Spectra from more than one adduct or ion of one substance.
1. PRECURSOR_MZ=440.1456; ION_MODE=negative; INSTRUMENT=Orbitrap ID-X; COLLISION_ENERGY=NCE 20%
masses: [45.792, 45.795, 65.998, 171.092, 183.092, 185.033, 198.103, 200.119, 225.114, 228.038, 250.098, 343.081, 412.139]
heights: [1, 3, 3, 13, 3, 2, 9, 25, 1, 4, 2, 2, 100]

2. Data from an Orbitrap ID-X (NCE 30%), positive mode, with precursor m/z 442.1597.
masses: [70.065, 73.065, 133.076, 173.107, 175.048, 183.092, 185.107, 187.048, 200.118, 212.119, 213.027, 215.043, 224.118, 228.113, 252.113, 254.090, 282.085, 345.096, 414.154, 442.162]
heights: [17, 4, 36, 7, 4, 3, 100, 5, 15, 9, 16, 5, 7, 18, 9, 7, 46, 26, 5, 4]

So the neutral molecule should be 441.1529 from 440.1456 as [M-H]-, 441.1524 from 442.1597 as [M+H]+.
{"formula": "C21H18F3N7O", "fragments": "from the [M-H]- precursor, 200.119 C12H14N3-; 198.103 C12H12N3-; 171.092 C11H11N2-", "smiles": "Cc1ccc2nc(C3CCCN3C(=O)c3cn(-c4ccc(C(F)(F)F)cn4)nn3)[nH]c2c1"}
